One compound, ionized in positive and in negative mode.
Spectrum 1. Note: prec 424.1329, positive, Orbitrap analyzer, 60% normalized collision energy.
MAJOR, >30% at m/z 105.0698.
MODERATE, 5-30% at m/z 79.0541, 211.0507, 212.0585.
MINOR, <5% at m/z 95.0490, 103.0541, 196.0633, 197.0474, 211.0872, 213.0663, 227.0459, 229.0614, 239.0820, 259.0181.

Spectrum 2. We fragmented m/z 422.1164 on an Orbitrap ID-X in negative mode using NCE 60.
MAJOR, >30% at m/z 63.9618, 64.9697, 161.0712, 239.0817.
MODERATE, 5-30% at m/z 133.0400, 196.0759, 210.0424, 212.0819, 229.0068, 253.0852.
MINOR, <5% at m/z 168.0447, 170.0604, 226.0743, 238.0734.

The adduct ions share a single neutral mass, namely 423.1256 from 424.1329 as [M+H]+; 423.1237 from 422.1164 as [M-H]-.
formula: C22H21N3O4S
fragments: from the [M+H]+ precursor, 212.0585 C12H8N2O2+, 211.0872 C13H11N2O+, 211.0507 C12H7N2O2+, 105.0698 C8H9+, 79.0541 C6H7+
smiles: CCN1C(=O)c2cc(S(=O)(=O)NCc3cccc(C)c3)ccc2Oc2cccnc21
